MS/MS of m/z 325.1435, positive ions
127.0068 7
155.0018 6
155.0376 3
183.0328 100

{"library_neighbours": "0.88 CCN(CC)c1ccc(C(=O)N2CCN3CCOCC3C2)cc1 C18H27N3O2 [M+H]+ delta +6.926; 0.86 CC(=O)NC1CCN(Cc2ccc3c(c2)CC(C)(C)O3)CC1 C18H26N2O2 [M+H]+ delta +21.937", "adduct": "[M+H]+", "neutral_mass": "324.1353", "candidate_formulas": "C13H20N6O2S (-1.9 ppm), C15H21ClN4O2 (+2.8 ppm), C11H19F3N6S (+5.6 ppm); 50 CHNOPSFCl formulas within 10 ppm", "formula": "C15H21ClN4O2", "precursor_ion": "C15H22ClN4O2+", "smiles": "CCNc1ncc(C(=O)N2CCCC(NC(C)=O)C2)cc1Cl", "instrument": "Bruker timsTOF Pro 2", "collision_energy": "40 eV", "ccs": "176.9"}
